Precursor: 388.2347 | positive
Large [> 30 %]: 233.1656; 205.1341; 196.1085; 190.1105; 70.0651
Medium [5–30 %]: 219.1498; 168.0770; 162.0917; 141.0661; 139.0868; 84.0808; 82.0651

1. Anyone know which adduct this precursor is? [M+H]+
2. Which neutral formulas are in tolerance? C11H31FN9O3P (+0.7 ppm), C20H29N5O3 (+1.0 ppm), C15H32F3N5OS (-1.4 ppm), C14H30N9O2P (+3.7 ppm); 22 CHNOPSFCl formulas within 5 ppm
3. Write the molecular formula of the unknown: C20H29N5O3
4. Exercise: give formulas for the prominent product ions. 233.1656 C14H21N2O+, 205.1341 C12H17N2O+, 196.1085 C9H14N3O2+, 190.1105 C11H14N2O+, 70.0651 C4H8N+
5. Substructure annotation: methoxy; tertiary amine; aniline nitrogen; benzene ring; piperazine; pyrimidine
6. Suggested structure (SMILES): COc1ccccc1N1CCN(CCCNc2cc(=O)n(C)c(=O)n2C)CC1
7. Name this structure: urapidil
8. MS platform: Orbitrap ID-X
9. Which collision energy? NCE 45%
